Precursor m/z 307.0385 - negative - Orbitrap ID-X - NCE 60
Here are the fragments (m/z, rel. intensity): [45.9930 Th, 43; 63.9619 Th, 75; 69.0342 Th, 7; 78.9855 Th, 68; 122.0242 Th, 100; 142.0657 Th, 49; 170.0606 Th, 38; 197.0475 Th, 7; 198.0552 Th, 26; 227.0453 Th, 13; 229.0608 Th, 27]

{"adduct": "[M-H]-", "formula": "C13H12N2O5S", "precursor_ion": "C13H11N2O5S-", "fragments": "170.0606 C11H8NO-, 122.0242 C6H4NO2-, 78.9855 CH3O2S-, 63.9619 O2S-, 45.9930 NO2-", "class": "Benzenoids > Benzene and substituted derivatives > Diphenylethers", "name": "nimesulide", "smiles": "CS(=O)(=O)Nc1ccc([N+](=O)[O-])cc1Oc1ccccc1"}
